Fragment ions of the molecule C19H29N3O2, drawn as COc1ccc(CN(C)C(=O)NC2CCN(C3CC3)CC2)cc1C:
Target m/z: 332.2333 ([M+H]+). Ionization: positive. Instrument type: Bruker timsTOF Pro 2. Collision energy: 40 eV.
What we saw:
ProductMz:
91.055 122.098 124.113 135.081 147.093 167.119
Relative intensity:
2.9 2.1 12.0 100.0 3.0 19.5
ann:
[C7H7+] [C8H12N+] [C8H14N+] [C9H11O+] [C9H11N2+] [C9H15N2O+]
